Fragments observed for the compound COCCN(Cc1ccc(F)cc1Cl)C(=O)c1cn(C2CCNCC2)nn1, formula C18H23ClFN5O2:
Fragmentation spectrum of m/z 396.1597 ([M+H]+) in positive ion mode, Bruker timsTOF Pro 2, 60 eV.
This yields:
- INTENSE (> 30 %): 143.0069 [C7H5ClF+]
- MODERATE (5–30 %): 84.0813 [C5H10N+], 107.0299 [C7H4F+]
- FAINT (≤ 5 %): 82.0654 [C5H8N+], 108.0373 [C7H5F+]
